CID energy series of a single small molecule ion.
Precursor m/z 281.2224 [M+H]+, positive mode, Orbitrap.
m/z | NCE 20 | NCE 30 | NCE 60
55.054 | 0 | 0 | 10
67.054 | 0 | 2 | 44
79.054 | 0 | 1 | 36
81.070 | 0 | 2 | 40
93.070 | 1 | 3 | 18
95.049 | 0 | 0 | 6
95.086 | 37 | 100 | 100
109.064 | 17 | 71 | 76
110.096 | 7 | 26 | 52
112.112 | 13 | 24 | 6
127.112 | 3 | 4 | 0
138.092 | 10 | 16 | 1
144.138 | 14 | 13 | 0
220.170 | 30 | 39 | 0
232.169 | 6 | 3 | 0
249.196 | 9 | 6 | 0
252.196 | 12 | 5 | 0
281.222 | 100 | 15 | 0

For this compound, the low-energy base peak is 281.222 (C16H29N2O2+) and the high-energy base peak is 95.086 (C7H11+).
Molecular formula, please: C16H28N2O2. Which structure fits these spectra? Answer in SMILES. C1CCC2(C1)CNC2C(=O)NCC1CCC(OC)CC1.
